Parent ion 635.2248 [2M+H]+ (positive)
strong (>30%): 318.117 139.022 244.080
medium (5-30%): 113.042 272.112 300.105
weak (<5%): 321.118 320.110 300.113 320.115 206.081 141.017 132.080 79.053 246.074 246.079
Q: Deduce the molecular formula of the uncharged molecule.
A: C17H19NO3S
Q: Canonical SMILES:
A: Cc1scc(C(=O)Nc2ccc(CC(C)C(=O)O)cc2)c1C
Q: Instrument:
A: Bruker timsTOF Pro 2
Q: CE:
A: 20/40/60 eV combined
Q: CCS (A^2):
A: 242.2
